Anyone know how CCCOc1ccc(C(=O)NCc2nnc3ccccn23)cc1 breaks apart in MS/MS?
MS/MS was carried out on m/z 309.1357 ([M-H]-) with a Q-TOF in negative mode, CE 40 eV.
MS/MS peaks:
118.041:999 92.027:186 91.031:143 120.021:51
Ion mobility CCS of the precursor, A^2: 183.8
